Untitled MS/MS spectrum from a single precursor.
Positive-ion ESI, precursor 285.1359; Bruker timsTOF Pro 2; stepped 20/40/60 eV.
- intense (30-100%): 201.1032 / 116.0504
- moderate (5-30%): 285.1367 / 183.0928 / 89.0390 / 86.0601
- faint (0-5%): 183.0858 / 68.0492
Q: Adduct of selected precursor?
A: [M+H-CH3OH]+
Q: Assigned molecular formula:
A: C16H20N4O3
Q: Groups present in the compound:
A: amide; methoxy; benzene ring
Q: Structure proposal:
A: C1COC(c2ncn[nH]2)C1CNC(=O)c1ccc(C)cc1OC
Q: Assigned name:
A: 2-methoxy-4-methyl-N-{[(2S,3S)-2-(1H-1,2,4-triazol-5-yl)oxolan-3-yl]methyl}benzamide
